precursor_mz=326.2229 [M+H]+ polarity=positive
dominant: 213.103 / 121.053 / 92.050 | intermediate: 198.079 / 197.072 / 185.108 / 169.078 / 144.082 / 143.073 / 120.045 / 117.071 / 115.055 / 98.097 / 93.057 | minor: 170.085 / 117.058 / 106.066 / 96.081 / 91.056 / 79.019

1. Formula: C20H27N3O
2. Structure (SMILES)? Cc1cc(C(=O)N2CC(C(C)(C)C)C2)c(C)n1Cc1ccncc1
3. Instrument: Bruker timsTOF Pro 2
4. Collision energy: 60 eV
5. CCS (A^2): 187.6
